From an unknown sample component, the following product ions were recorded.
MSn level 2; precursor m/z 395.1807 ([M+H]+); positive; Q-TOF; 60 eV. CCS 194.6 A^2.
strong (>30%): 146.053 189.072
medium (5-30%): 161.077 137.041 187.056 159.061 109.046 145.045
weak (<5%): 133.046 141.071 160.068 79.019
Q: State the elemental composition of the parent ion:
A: C20H28FN2O3S+
Q: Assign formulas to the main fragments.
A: 189.072 C12H10FO+; 161.077 C11H10F+; 146.053 C10H7F+
Q: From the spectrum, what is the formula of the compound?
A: C20H27FN2O3S
Q: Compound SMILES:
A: Cc1c(F)cccc1-c1ccc(CN2CCCC(CN(C)S(C)(=O)=O)C2)o1
